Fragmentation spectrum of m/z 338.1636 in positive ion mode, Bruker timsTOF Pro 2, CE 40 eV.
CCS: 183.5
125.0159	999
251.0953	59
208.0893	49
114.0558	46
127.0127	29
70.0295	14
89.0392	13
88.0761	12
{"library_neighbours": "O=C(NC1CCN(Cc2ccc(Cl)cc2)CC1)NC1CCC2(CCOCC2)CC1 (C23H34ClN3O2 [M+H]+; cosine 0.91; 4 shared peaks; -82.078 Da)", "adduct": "[M+H]+", "candidate_formulas": "C17H24ClN3O2 (+1.8 ppm), C23H19N3 (-4.7 ppm), C15H28FNO2S2 (+5.3 ppm); 38 CHNOPSFCl formulas within 10 ppm", "formula": "C17H24ClN3O2", "fragments": "251.0953 C13H16ClN2O+; 208.0893 C12H15ClN+; 125.0159 C7H6Cl+", "neutral_losses": "C4H9NO (morpholine) to 251.0953", "diagnostic_ions": "125.0159 = chlorobenzyl", "smiles": "O=C(NC1CCN(Cc2ccc(Cl)cc2)CC1)N1CCOCC1"}
